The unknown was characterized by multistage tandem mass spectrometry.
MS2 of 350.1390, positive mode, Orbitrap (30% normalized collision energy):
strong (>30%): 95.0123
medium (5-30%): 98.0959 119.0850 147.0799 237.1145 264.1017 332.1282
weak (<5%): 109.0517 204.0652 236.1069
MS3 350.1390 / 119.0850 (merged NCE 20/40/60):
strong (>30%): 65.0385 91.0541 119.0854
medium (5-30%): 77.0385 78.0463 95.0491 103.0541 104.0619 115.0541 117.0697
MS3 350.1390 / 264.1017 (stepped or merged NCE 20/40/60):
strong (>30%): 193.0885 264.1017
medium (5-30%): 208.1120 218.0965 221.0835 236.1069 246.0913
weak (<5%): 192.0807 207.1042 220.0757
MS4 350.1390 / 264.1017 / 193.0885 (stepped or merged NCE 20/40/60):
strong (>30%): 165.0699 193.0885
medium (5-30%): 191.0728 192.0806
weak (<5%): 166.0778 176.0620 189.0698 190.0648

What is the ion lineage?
C21H20NO4+, minus C12H9NO4 gives C9H11+
C21H20NO4+, minus C4H6O2 gives C17H14NO2+, minus C3H3O2 gives C14H11N+
Adduct: [M+H]+
Formula: C21H19NO4
Smiles: Cc1ccc(C(=O)C(C)Oc2cccc(NC(=O)c3ccco3)c2)cc1
